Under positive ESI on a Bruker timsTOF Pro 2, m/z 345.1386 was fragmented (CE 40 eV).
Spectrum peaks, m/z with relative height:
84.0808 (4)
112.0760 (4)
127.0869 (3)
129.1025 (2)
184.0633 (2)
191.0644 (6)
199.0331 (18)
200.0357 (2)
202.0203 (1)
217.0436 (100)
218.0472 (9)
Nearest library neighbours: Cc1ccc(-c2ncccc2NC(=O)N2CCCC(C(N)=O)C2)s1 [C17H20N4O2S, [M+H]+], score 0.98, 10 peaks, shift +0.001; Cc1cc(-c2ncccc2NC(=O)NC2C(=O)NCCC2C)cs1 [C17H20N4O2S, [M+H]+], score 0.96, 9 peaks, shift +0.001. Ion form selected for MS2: [M+H]+. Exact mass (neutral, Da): 344.1307. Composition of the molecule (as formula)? C17H20N4O2S. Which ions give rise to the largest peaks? 217.0436 C11H9N2OS+, 199.0331 C11H7N2S+, 191.0644 C10H11N2S+, 112.0760 C6H10NO+, 84.0808 C5H10N+. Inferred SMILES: Cc1cc(-c2ncccc2NC(=O)N2CCCC(C(N)=O)C2)cs1.
